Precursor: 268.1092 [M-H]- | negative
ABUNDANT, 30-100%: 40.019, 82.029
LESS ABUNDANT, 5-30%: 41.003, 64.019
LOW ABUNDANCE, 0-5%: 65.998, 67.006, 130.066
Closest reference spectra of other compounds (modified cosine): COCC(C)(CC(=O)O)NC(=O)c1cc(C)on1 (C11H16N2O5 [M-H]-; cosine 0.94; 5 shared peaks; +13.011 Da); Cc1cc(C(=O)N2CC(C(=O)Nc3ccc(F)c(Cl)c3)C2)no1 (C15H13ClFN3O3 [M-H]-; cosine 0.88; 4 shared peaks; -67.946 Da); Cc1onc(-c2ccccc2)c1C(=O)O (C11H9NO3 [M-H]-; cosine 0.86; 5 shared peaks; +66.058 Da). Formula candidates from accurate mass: C15H15N3O2 (+0.2 ppm), C10H18F3N3S (-3.3 ppm), C9H21Cl2N5 (-3.4 ppm); 9 CHNOPSFCl formulas within 5 ppm. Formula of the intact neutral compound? C15H15N3O2. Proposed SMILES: c1(C)ccc2[nH]c(C(=O)NCc3cc(C)on3)cc2c1. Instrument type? Orbitrap ID-X. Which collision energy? NCE 60.
